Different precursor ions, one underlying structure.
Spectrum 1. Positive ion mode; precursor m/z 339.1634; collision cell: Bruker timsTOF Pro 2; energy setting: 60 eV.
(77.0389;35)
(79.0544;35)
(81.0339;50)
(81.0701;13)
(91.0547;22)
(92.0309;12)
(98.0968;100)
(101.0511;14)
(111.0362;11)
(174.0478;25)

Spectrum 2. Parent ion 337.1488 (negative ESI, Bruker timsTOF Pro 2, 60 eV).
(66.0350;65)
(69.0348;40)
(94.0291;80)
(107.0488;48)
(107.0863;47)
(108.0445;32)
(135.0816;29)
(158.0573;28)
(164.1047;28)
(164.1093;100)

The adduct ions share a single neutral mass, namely 338.1561 from 339.1634 as [M+H]+, 338.1561 from 337.1488 as [M-H]-.
- Which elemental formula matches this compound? C16H20F2N4O2
- Dominant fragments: from the [M-H]- precursor, 107.0863 C8H11-; 107.0488 C7H7O-; 94.0291 C5H4NO-; 69.0348 C4H5O-; 66.0350 C4H4N-
- SMILES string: O=C(Nc1cnn(CC(F)F)c1)N1CCCCCC1c1ccco1
